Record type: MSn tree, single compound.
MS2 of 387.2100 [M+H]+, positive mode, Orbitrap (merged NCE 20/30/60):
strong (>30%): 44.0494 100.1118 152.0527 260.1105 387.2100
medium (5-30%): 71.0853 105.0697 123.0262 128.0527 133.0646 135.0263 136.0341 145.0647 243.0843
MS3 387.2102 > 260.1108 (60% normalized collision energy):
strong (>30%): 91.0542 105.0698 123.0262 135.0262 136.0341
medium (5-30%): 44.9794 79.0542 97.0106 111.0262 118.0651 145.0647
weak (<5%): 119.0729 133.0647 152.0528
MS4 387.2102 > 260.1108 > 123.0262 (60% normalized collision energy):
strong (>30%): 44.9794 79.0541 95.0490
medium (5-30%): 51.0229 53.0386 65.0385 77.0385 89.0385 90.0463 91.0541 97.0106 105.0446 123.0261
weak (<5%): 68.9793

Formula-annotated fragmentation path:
C22H31N2O2S+ -(C7H13NO)-> C15H18NOS+ -(C8H11NO)-> C7H7S+
{"formula": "C22H30N2O2S", "class": "Amino acids, peptides, and analogues", "name": "RU-SKI 43", "smiles": "CCC(C)CNCC(=O)N1CCc2sccc2C1COc1cccc(C)c1"}
